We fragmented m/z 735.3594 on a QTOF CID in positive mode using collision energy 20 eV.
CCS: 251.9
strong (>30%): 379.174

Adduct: [2M+Na]+
Formula: C19H24N4O3
